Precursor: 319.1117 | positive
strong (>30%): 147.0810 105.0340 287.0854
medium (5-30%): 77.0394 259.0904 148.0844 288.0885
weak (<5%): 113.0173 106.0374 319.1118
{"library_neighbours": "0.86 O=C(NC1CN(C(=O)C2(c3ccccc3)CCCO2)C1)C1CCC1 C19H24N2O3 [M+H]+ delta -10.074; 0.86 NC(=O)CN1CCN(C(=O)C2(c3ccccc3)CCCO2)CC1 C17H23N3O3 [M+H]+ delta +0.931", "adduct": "[M+H]+", "formula": "C16H18N2O3S", "smiles": "COCc1csc(NC(=O)C2(c3ccccc3)CCCO2)n1", "instrument": "Bruker timsTOF Pro 2", "collision_energy": "20/40/60 eV combined", "ccs": "175.6"}
